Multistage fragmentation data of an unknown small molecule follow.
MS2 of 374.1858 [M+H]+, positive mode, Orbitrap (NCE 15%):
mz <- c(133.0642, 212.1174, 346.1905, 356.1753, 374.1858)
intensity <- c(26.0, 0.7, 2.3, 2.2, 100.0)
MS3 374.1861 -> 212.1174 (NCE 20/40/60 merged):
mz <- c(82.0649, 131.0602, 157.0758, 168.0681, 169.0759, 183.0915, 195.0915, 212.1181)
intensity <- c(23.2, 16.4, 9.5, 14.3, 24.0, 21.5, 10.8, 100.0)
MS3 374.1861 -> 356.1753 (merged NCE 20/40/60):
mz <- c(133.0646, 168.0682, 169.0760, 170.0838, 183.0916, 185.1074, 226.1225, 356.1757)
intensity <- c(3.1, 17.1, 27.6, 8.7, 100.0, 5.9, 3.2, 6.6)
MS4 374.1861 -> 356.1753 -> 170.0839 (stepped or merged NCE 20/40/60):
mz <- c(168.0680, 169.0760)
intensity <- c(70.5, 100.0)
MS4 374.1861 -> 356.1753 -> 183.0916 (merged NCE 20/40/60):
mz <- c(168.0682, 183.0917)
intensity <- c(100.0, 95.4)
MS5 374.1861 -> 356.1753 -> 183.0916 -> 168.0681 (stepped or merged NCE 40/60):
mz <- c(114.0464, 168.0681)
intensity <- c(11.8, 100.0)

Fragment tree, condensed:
C23H24N3O2+ -(C10H10O2)-> C13H14N3+
C23H24N3O2+ -(H2O)-> C23H22N3O+ -(C12H12NO)-> C11H10N2+
C23H24N3O2+ -(H2O)-> C23H22N3O+ -(C11H11NO)-> C12H11N2+ -(CH3)-> C11H8N2+
Formula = C23H23N3O2
Smiles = O=C(C1OCCc2ccccc21)N1CCC(c2ccc3cccnc3n2)CC1
